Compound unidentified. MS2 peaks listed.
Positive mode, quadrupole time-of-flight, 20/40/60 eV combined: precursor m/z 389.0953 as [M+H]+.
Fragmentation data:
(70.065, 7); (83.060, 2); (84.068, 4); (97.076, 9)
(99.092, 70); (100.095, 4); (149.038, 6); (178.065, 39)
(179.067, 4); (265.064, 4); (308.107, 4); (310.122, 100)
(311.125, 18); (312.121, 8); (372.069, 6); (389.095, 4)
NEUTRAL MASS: 388.0875
PRECURSOR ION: C14H21N4O5S2+
FRAGMENTS: 310.122 C14H20N3O3S+; 99.092 C5H11N2+; 97.076 C5H9N2+
FORMULA: C14H20N4O5S2
RDBE: 7
GROUPS: tertiary amine; sulfonamide; benzene ring; piperazine
SMILES: CCS(=O)(=O)c1ccc2oc(CN3CCN(S(N)(=O)=O)CC3)nc2c1
